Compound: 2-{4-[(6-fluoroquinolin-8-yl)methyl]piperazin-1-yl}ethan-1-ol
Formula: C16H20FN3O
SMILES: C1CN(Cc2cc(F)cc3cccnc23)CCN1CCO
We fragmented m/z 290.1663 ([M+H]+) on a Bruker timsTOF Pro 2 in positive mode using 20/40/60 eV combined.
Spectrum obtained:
strong (>30%): 160.056 [C10H7FN+] 290.167 [C16H21FN3O+]
medium (5-30%): 99.092 [C5H11N2+] 133.045 140.050 134.042 129.103 [C6H13N2O+] 159.048 [C10H6FN+]
